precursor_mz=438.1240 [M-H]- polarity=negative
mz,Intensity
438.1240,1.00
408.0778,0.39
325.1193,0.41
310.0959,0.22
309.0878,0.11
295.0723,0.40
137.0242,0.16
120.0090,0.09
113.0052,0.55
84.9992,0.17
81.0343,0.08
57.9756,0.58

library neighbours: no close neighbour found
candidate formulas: C21H21N5O4S (-0.3 ppm), C12H21F4N5O8 (-3.1 ppm), C14H23F6N5S2 (+3.1 ppm), C20H26ClN3O4S (-4.5 ppm), C10H22F4N9O2PS (+5.0 ppm); 115 CHNOPSFCl formulas within 5 ppm
formula: C21H21N5O4S
fragments: 408.0778 C19H14N5O4S-
smiles: n12nc(-c3ccc(NC(=O)c4cc(OC)c(OC)c(OC)c4)c(C)c3)sc1nnc2C
instrument: Orbitrap ID-X, MSn scans merged into one pseudo-MS2
collision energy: merged NCE 20/40/45/60
